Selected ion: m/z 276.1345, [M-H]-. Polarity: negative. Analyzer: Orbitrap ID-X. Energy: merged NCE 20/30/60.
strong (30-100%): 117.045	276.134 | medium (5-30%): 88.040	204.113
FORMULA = C14H19N3O3
SMILES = CC(O)C(=O)NC(C)(CO)Cn1cnc2ccccc21
